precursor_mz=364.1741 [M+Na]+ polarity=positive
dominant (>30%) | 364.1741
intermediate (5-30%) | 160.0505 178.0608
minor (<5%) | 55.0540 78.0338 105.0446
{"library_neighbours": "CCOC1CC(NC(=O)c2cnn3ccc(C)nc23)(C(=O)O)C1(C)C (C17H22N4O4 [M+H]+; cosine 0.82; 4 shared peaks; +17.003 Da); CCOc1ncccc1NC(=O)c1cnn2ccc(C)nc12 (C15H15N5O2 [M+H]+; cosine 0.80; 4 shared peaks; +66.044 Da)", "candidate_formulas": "C18H23N5O2 (-0.9 ppm), C15H27ClF3N3 (+0.9 ppm), C10H27N7O4S (+1.0 ppm), C15H29F2NO3S (+3.7 ppm), C12H29Cl2N7 (-3.7 ppm); 15 CHNOPSFCl formulas within 5 ppm", "formula": "C18H23N5O2", "smiles": "Cc1ccn2ncc(C(=O)N3CCCC(C(=O)NCC4CC4)C3)c2n1", "instrument": "Orbitrap ID-X, MSn scans merged into one pseudo-MS2", "collision_energy": "NCE 20/40/45/60 merged"}
